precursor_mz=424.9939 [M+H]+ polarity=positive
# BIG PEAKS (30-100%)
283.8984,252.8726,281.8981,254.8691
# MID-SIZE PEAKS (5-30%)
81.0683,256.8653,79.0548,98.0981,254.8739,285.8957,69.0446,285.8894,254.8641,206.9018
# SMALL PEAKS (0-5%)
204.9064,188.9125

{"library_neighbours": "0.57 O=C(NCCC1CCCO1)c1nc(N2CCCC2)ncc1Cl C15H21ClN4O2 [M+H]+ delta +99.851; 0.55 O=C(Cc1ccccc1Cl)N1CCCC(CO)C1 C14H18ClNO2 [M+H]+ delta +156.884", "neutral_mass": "423.9859", "formula": "C14H18BrClN2O4S", "smiles": "CC1(O)CCN(C(=O)CNS(=O)(=O)c2ccc(Br)cc2Cl)CC1", "instrument": "Bruker timsTOF Pro 2", "collision_energy": "40 eV", "ccs": "188.4"}
